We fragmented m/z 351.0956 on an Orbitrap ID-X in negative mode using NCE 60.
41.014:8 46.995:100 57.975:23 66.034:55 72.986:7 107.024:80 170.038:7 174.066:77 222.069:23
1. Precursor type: [M-H]-
2. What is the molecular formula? C15H20N4O2S2
3. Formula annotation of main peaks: 46.995 CH3S-
4. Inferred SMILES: C(CC(C(=O)Nc1nnc(C2CCCO2)s1)n1cccc1)SC
